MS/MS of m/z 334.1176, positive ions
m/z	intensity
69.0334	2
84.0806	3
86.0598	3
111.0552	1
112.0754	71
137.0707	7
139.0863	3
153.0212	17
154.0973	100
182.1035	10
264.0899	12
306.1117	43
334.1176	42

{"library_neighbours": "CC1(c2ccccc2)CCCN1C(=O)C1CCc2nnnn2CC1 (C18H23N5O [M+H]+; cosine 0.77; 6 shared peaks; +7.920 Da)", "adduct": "[M+H]+", "candidate_formulas": "C14H16ClN7O (-0.5 ppm), C9H16ClF4N7 (+3.4 ppm), C12H20N3O6P (+4.1 ppm); 35 CHNOPSFCl formulas within 5 ppm", "formula": "C14H16ClN7O", "fragments": "264.0899 C13H15ClN3O+; 182.1035 C7H12N5O+; 153.0212 C7H6ClN2+; 112.0754 C6H10NO+; 86.0598 C4H8NO+", "smiles": "O=C(CCCn1cnnn1)NCCn1cnc2cc(Cl)ccc21", "instrument": "Orbitrap ID-X", "collision_energy": "NCE 20%"}
